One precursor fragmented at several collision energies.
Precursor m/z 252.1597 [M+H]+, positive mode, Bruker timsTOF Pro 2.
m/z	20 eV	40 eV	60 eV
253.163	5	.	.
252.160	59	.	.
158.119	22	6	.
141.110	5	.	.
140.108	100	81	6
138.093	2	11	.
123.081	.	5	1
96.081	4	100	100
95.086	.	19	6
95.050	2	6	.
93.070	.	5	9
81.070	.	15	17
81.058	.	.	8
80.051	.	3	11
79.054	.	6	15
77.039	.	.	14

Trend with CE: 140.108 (C8H14NO+) dominant early, 96.081 (C6H10N+) dominant late.
fragments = 158.119 C8H16NO2+, 140.108 C8H14NO+, 138.093 C8H12NO+, 96.081 C6H10N+, 95.086 C7H11+, 81.070 C6H9+, 80.051 C5H6N+, 79.054 C6H7+
formula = C14H21NO3
smiles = O=C(O)CCC1CCCN(C(=O)C2CC=CC2)C1
